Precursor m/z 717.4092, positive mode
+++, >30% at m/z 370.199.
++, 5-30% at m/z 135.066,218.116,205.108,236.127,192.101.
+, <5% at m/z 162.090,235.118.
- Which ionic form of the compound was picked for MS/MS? [2M+Na]+
- Provide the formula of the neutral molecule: C20H29NO4
- Formula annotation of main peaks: 370.199 C20H29NNaO4+, 236.127 C11H19NNaO3+, 218.116 C11H17NNaO2+, 192.101 C11H14NO2+, 162.090 C8H13NNaO+
- Annotated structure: Cc1cc(C)c(OCC(=O)N2CCCC2C2COCCC2O)c(C)c1
- MS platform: Bruker timsTOF Pro 2
- Energy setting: 60 eV
- CCS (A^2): 267.5
